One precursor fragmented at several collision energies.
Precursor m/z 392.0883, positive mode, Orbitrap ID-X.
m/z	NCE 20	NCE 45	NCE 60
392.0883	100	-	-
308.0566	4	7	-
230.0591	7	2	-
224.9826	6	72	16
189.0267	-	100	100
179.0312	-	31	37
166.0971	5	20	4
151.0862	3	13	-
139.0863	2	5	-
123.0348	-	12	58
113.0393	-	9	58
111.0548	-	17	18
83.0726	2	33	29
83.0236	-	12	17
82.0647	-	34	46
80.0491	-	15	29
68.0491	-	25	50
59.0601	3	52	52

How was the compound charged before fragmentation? [M+H]+
What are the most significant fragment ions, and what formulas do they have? 224.9826 C7H4F3O3S+, 166.0971 C8H12N3O+, 151.0862 C8H11N2O+, 111.0548 C5H7N2O+, 83.0726 C5H9N+, 83.0236 C3H3N2O+, 82.0647 C5H8N+, 80.0491 C5H6N+
Molecular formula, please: C15H16F3N3O4S
Molecular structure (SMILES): Cc1noc(C2CCCN(S(=O)(=O)c3ccc(OC(F)(F)F)cc3)C2)n1
